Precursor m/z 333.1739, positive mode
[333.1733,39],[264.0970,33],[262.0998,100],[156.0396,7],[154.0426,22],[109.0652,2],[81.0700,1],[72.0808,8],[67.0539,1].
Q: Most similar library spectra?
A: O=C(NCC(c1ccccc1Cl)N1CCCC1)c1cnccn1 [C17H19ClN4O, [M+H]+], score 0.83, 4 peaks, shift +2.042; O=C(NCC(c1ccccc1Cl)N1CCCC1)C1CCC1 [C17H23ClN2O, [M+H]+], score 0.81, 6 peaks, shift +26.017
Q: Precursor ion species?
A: [M+H]+
Q: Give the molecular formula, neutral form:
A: C19H25ClN2O
Q: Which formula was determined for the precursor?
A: C19H26ClN2O+
Q: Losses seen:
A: C4H9N (pyrrolidine) to 262.0998
Q: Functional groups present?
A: amide, tertiary amine, benzene ring, pyrrolidine, aryl chloride
Q: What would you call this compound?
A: N-[2-(3-chlorophenyl)-2-(pyrrolidin-1-yl)ethyl]-2-(cyclopent-2-en-1-yl)acetamide
Q: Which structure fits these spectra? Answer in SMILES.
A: O=C(CC1C=CCC1)NCC(c1cccc(Cl)c1)N1CCCC1
Q: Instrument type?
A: Bruker timsTOF Pro 2
Q: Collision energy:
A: 20 eV
Q: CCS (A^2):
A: 181.9
